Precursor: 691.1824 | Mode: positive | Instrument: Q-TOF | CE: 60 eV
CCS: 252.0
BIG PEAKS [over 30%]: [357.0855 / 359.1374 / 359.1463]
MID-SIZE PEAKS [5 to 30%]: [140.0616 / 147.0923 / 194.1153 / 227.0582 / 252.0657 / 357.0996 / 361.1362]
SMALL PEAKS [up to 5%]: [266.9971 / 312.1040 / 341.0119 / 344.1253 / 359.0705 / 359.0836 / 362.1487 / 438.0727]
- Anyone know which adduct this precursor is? [2M+Na]+
- Which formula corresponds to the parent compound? C14H17F3N2O2S
- rdbe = 6
- Identify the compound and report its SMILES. CSCC1CCN(C(=O)c2ncccc2OCC(F)(F)F)C1
